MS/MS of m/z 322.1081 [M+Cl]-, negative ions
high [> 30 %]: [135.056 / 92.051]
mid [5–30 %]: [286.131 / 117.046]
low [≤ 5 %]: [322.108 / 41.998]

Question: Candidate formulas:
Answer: C9H20F3N5S (-1.6 ppm), C14H17N5O2 (+1.7 ppm), C11H18FN5O3 (-2.3 ppm); 10 CHNOPSFCl formulas within 5 ppm
Question: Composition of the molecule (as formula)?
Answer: C14H17N5O2
Question: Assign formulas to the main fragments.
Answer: 286.131 C14H16N5O2-, 135.056 C7H7N2O-, 117.046 C7H5N2-, 92.051 C6H6N-
Question: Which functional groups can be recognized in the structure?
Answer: amide; urea; benzene ring; pyrazole
Question: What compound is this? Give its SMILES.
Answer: Cc1cc(CNC(=O)Nc2ccc(C(N)=O)cc2)n(C)n1
Question: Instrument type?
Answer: Orbitrap ID-X, MSn scans merged into one pseudo-MS2
Question: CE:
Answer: stepped or merged NCE 15/20/40/60
